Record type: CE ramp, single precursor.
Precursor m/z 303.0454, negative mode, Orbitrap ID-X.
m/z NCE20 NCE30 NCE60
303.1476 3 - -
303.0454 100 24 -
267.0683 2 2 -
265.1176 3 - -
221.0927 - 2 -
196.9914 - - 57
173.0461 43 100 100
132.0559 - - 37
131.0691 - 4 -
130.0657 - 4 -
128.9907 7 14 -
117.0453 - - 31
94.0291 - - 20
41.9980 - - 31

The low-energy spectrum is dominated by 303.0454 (C14H9ClFN4O-), the high-energy spectrum by 173.0461 (C8H5N4O-).
What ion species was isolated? [M-H]-
Fragmentation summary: 173.0461 C8H5N4O-; 132.0559 C7H6N3-; 128.9907 C6H3ClF-; 117.0453 C7H5N2-; 41.9980 CNO-
From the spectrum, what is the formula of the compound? C14H10ClFN4O
Structure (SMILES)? c1(Cl)ccc(F)cc1C(=O)Nc1nnc2cc(C)ccn12
